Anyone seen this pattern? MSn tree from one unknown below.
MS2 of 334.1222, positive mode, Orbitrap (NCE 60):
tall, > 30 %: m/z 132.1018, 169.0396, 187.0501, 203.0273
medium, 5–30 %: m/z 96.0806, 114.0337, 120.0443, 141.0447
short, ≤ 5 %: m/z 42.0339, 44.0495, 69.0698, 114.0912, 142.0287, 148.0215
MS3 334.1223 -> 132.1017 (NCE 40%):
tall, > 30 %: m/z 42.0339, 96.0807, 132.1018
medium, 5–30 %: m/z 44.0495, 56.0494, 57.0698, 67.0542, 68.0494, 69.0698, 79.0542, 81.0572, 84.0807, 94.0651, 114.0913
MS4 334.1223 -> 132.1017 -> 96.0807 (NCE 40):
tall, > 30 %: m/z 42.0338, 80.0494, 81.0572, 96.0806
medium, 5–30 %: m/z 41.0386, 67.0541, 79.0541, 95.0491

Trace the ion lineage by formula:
C16H20N3O3S+ -(C10H6N2OS)-> C6H14NO2+ -(H4O2)-> C6H10N+
1. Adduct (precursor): [M+H]+
2. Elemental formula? C16H19N3O3S
3. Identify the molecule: rac-[(3R,4R)-4-(hydroxymethyl)-1-[5-(phenylamino)-1,3-thiazole-4-carbonyl]pyrrolidin-3-yl]methanol
4. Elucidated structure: O=C(c1ncsc1Nc1ccccc1)N1CC(CO)C(CO)C1
